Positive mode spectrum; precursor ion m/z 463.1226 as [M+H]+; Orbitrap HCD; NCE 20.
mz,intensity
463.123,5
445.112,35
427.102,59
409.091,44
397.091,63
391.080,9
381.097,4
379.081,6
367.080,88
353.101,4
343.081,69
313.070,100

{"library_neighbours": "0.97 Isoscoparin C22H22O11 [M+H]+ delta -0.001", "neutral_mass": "462.1162", "formula": "C22H22O11", "precursor_ion": "C22H23O11+", "class": "Flavonoids", "name": "Swertiajaponin", "smiles": "COc1cc2oc(-c3ccc(O)c(O)c3)cc(=O)c2c(O)c1C1OC(CO)C(O)C(O)C1O", "reported_from": "Swertia japonica, Swertia leducii, Knautia montana, among others"}
